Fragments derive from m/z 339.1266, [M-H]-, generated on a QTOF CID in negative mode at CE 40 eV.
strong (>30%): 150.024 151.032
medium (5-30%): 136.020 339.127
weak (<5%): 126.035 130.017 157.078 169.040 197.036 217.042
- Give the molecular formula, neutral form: C18H17FN4O2
- Rings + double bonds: 12
- Structural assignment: CN1C(=O)CC(CNc2nc3cc(F)ccc3o2)C1c1cccnc1
